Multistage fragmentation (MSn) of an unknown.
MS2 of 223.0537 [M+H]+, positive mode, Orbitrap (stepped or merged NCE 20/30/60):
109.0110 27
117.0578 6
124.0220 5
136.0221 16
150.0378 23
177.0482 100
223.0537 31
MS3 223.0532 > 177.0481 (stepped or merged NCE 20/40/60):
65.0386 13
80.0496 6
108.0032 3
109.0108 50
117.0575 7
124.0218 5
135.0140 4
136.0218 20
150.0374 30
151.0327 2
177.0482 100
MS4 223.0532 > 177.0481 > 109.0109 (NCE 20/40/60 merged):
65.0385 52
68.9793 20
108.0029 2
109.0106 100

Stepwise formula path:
C10H11N2O2S+ -(CH2O2)-> C9H9N2S+
Based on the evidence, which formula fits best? C10H10N2O2S
Structure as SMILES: Cc1nc(-c2cc(C(=O)O)n(C)c2)cs1
